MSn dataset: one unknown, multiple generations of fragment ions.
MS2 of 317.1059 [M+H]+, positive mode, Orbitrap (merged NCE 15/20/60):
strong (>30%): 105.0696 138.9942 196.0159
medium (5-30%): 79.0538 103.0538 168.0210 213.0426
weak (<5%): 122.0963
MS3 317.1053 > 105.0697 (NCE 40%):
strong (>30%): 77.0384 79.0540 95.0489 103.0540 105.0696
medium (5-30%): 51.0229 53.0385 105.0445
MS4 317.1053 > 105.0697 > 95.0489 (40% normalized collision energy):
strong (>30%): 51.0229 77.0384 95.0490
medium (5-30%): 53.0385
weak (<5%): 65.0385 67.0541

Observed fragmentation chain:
C17H18ClN2O2+ -(C9H9ClN2O2)-> C8H9+
Based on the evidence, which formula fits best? C17H17ClN2O2
Structure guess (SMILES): CC(NC(=O)CNC(=O)c1cccc(Cl)c1)c1ccccc1
